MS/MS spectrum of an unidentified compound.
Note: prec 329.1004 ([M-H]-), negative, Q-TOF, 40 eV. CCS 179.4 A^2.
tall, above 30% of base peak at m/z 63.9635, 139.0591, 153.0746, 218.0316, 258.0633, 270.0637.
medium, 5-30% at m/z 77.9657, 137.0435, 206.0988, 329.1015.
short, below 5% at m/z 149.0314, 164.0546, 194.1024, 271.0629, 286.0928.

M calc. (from [M-H]-): 329.1004 + 1.0073 = 330.1077 Da
Mass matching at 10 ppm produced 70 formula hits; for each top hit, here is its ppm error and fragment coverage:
C14H22N2O3S2 +1.5 ppm, 89%
C8H23N6O2PS2 +4.6 ppm, 90%
C11H20F2N2O5S +4.8 ppm, 89%
Tie-break: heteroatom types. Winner C14H22N2O3S2 (+1.5 ppm, RDBE 5); runner-up C8H23N6O2PS2 needs more element kinds.
Explained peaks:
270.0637 C12H16NO2S2-, loss of C2H5NO
258.0633 C11H16NO2S2-, loss of C3H5NO
218.0316 C8H12NO2S2-, loss of C6H9NO
139.0591 C8H11S-, loss of C6H10N2O3S
63.9635 O2S-, loss of C14H21N2OS
Portions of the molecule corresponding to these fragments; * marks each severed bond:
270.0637 *C1(NS(=O)(=O)c2ccc(C(C)(C)C)s2)CCC1
218.0316 *NS(=O)(=O)c1ccc(C(C)(C)C)s1
139.0591 *c1ccc(C(C)(C)C)s1
Formula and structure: C14H22N2O3S2; CC(C)(C)c1ccc(S(=O)(=O)NC2(CC(N)=O)CCC2)s1
